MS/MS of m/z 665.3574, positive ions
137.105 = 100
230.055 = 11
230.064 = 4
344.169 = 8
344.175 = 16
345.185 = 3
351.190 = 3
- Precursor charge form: [2M+Na]+
- Exact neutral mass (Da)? 321.1853
- Molecular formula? C17H24FN3O2
- rdbe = 7
- Which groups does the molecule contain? tertiary amine, urea, benzene ring, aryl fluoride
- Top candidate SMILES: CN1CCCN(C(=O)NC2CCCOc3ccc(F)cc32)CC1
- What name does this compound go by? N-(7-fluoro-2,3,4,5-tetrahydro-1-benzoxepin-5-yl)-4-methyl-1,4-diazepane-1-carboxamide
- Instrument: Bruker timsTOF Pro 2
- Which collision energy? 60 eV
- CCS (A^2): 247.6
